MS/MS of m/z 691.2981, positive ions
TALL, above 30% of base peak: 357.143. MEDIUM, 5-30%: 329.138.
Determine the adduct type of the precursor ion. [2M+Na]+
Enter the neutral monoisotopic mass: 334.1542
Which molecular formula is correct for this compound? C18H18N6O
Top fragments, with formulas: 357.143 C18H18N6NaO+
SMILES: O=C(c1ccc(-n2ccnn2)cc1)N1CCCCC1c1ncccn1
MS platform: Bruker timsTOF Pro 2
CE: 20/40/60 eV combined
Collision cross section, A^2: 266.8
